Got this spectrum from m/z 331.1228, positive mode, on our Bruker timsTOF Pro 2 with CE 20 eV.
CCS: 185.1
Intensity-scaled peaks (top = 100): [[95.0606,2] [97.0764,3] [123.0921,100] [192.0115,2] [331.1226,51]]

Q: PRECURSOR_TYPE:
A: [M+H]+
Q: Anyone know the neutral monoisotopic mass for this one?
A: 330.1150
Q: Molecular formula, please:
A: C16H18N4O2S
Q: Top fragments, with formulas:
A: 123.0921 C7H11N2+; 97.0764 C5H9N2+
Q: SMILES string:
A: CCn1ccnc1C(C)NC(=O)c1coc(-c2csc(C)n2)c1
Q: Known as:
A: N-[1-(1-ethyl-1H-imidazol-2-yl)ethyl]-5-(2-methyl-1,3-thiazol-4-yl)furan-3-carboxamide
